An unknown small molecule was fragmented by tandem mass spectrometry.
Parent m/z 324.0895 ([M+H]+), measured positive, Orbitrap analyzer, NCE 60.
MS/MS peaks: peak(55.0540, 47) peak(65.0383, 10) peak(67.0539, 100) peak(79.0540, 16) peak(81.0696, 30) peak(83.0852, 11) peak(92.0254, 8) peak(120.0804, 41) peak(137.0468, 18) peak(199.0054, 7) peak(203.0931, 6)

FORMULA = C15H17NO5S
SMILES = CS(=O)(=O)c1cc(NC(=O)CC2C=CCC2)cc(C(=O)O)c1
